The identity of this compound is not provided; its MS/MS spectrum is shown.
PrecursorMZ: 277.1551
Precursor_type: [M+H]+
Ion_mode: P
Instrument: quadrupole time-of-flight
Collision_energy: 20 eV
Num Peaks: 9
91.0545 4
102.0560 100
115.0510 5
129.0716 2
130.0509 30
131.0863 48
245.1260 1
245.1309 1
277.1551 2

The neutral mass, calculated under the [M+H]+ assumption, is 277.1551 - 1.0073 = 276.1478 Da.
Against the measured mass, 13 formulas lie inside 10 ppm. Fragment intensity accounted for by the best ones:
C15H20N2O3 +1.6 ppm, 99%
C12H21FN2O4 -2.6 ppm, 72%
C9H21N6O2P +5.3 ppm, 99%
C8H17FN8O2 +7.1 ppm, 100%
Candidate C15H20N2O3 preferred (+1.6 ppm, RDBE 7); candidates such as C8H17FN8O2 achieve the same coverage only with more heteroatom kinds.
Major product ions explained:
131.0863 C10H11+, loss of C5H10N2O3
130.0509 C5H8NO3+, loss of C10H13N
115.0510 C4H7N2O2+, loss of C11H14O
102.0560 C4H8NO2+, loss of C11H13NO
91.0545 C7H7+, loss of C8H14N2O3
Confirmed: COC(=O)N(C)CC(=O)NCC1(c2ccccc2)CC1 (C15H20N2O3).
